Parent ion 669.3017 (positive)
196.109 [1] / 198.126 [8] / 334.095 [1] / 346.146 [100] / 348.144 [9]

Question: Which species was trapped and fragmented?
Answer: [2M+Na]+
Question: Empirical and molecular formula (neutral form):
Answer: C17H25NO3S
Question: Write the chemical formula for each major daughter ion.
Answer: 346.146 C17H25NNaO3S+; 198.126 C12H17NNa+
Question: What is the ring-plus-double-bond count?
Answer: 6
Question: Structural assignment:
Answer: C1(Cc2ccccc2)CCCCN1C(=O)CS(=O)(=O)C(C)C
Question: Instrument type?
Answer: Bruker timsTOF Pro 2
Question: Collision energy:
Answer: stepped 20/40/60 eV
Question: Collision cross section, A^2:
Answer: 249.6
